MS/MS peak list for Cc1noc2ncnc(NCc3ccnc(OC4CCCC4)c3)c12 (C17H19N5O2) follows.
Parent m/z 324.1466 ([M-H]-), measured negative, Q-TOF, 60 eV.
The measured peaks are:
- 119.024 16
- 120.019 11
- 133.051 17
- 147.031 40
- 148.039 100
- 161.047 69
- 240.053 12
- 254.069 16
